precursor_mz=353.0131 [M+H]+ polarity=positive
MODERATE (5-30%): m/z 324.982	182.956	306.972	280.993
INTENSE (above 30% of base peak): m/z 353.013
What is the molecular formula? C14H13BrN2O4. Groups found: ester; methoxy; benzene ring; aryl bromide. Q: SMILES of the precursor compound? CCOC(=O)c1nn(-c2cccc(Br)c2)c(=O)cc1OC. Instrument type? Orbitrap ID-X. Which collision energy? 20% (normalized).
